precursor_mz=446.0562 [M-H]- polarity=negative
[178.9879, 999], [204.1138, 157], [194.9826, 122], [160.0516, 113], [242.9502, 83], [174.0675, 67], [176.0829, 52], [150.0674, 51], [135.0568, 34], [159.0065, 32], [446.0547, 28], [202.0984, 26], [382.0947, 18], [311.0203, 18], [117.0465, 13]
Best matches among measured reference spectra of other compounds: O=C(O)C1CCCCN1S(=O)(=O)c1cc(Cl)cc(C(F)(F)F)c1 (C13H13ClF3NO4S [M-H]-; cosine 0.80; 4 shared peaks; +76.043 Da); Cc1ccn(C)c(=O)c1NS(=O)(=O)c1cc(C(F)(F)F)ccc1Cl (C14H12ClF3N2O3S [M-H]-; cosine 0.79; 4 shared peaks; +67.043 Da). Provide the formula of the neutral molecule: C18H17ClF3N3O3S. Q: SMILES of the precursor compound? NC(=O)c1ccc(N2CCCC2)c(NS(=O)(=O)c2ccc(Cl)c(C(F)(F)F)c2)c1. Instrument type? Bruker timsTOF Pro 2. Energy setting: 60 eV. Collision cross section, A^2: 191.4.
